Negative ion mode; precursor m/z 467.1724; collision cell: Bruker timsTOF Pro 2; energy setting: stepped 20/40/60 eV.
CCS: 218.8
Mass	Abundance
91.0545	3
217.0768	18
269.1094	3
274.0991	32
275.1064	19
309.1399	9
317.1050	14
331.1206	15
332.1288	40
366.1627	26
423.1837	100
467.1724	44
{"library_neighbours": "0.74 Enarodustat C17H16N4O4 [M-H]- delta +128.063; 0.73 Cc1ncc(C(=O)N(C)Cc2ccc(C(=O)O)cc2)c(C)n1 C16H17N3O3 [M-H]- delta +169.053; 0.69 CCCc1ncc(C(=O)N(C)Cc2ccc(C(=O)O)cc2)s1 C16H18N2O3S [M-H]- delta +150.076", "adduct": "[M-H]-", "candidate_formulas": "C27H24N4O4 (-0.2 ppm), C12H31ClFN8O6P (+4.3 ppm), C22H22F2N8O2 (-7.9 ppm), C20H31ClF2N2O6 (-9.0 ppm); 275 CHNOPSFCl formulas within 10 ppm", "formula": "C27H24N4O4", "groups": "carboxylic acid; tertiary amine; benzene ring; pyridine; pyrimidine", "smiles": "n1(C)c(=O)c(C=C2CN(Cc3ccccc3)Cc3c2nc2ccccc2c3C(=O)O)cn(C)c1=O"}
